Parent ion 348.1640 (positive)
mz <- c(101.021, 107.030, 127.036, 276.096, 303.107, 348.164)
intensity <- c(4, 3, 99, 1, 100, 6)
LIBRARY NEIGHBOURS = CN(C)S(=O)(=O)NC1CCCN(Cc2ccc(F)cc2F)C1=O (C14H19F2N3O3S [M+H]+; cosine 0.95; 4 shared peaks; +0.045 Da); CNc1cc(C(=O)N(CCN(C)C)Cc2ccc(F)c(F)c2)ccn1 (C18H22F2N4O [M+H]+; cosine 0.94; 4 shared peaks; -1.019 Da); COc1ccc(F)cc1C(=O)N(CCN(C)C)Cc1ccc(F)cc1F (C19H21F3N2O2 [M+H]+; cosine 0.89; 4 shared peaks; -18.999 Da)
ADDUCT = [M+H]+
FORMULA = C17H19F2N5O
PRECURSOR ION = C17H20F2N5O+
NEUTRAL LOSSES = C2H7N (dimethylamine or ethylamine) to 303.107
GROUPS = tertiary amine; benzene ring; pyrimidine; aryl fluoride
SMILES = Cc1noc2ncnc(N(CCN(C)C)Cc3ccc(F)c(F)c3)c12
INSTRUMENT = Bruker timsTOF Pro 2
COLLISION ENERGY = 20/40/60 eV combined
CCS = 179.9
